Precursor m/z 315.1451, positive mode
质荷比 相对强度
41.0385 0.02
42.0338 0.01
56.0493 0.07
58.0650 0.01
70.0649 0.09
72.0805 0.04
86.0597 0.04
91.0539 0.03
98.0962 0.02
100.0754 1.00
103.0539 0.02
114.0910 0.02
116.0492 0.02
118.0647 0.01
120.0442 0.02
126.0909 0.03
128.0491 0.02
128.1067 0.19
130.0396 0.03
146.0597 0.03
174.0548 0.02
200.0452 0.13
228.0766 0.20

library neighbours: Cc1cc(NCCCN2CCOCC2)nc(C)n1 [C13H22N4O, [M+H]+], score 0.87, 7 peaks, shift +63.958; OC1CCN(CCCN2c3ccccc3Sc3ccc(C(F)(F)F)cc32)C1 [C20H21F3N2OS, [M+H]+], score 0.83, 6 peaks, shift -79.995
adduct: [M+H]+
candidate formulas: C16H18N4O3 (-0.2 ppm), C14H20F2N4S (+0.5 ppm), C13H24F2O4S (+4.7 ppm); 21 CHNOPSFCl formulas within 5 ppm
formula: C16H18N4O3
fragments: 228.0766 C12H10N3O2+, 200.0452 C10H6N3O2+, 128.1067 C7H14NO+, 100.0754 C5H10NO+, 70.0649 C4H8N+
class: Phenylpropanoids and polyketides / Coumarins and derivatives
smiles: O=c1oc2ccccc2c2c1nnn2CCCN1CCOCC1
instrument: Orbitrap ID-X
collision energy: 60% (normalized)
